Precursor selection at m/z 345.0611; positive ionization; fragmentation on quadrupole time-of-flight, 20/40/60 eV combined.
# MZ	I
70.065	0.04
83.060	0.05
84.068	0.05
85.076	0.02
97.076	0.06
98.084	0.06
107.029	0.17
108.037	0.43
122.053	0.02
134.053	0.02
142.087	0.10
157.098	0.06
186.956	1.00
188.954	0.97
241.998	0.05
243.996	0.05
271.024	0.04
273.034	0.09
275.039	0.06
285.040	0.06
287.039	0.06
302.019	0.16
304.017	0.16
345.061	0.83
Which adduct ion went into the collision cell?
[M+H]+
Candidate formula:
C14H18BrFN2O2
Proposed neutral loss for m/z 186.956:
C7H14N2O2
Annotation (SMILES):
COCC(=O)N1CCN(Cc2cc(F)cc(Br)c2)CC1
